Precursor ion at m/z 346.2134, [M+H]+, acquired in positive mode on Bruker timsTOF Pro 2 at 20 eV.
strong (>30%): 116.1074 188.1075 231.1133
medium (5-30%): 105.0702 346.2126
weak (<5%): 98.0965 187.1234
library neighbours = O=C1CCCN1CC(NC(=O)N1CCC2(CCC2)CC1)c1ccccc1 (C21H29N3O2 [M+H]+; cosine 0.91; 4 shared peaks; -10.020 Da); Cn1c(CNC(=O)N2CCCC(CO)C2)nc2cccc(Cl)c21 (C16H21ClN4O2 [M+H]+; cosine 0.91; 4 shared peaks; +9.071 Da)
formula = C19H27N3O3
fragments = 231.1133 C13H15N2O2+; 188.1075 C12H14NO+; 187.1234 C12H15N2+; 116.1074 C6H14NO+; 105.0702 C8H9+
smiles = CC1CN(C(=O)NCc2ccccc2CN2CCCC2=O)CC(C)O1
name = 2,6-dimethyl-N-({2-[(2-oxopyrrolidin-1-yl)methyl]phenyl}methyl)morpholine-4-carboxamide
